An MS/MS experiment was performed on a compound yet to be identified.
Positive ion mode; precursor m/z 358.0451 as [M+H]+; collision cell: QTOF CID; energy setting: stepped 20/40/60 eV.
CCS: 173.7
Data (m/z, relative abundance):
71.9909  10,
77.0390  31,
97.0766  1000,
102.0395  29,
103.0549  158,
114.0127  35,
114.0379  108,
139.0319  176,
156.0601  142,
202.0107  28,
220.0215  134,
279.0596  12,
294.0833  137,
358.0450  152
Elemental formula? C14H16ClN3O2S2
Give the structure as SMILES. O=S(=O)(c1nnc(N2CCCC2)s1)C(C)c1cccc(Cl)c1
Identify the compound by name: 2-[1-(3-chlorophenyl)ethanesulfonyl]-5-(pyrrolidin-1-yl)-1,3,4-thiadiazole
